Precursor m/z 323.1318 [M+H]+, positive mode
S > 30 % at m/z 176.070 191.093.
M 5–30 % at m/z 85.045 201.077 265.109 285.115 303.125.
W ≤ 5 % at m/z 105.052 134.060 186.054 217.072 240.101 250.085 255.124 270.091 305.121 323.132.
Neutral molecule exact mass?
322.1241
Give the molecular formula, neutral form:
C15H16F2N4O2
Deduced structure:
c1(NC(=O)C2CCC(F)(F)C2)nnc(-c2ccccc2OC)[nH]1
Instrument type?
Bruker timsTOF Pro 2
Collision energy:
40 eV
Collision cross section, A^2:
175.1
